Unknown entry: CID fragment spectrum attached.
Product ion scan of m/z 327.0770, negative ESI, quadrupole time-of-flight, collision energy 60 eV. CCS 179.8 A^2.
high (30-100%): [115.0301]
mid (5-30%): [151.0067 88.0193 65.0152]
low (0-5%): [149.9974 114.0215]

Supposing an [M-H]- ion, M works out to 327.0770 + 1.0073 = 328.0843 Da.
86 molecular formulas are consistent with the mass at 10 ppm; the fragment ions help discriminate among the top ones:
C8H12F4N8S +0.3 ppm, 100%
C12H16N4O5S +0.4 ppm, 100%
C15H13ClN6O +1.0 ppm, 100%
C14H13N6O2P +1.6 ppm, 100%
The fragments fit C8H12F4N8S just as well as C15H13ClN6O, but the true formula is C15H13ClN6O (+1.0 ppm, RDBE 12).
Fragment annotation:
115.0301 C7H3N2-, loss of C8H9ClN4O
114.0215 C7H2N2-, loss of C8H10ClN4O
88.0193 C6H2N-, loss of C9H10ClN5O
Correct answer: Cc1ccc(NC(=O)c2ccc(-n3cnnn3)cc2Cl)c(C)n1 with formula C15H13ClN6O
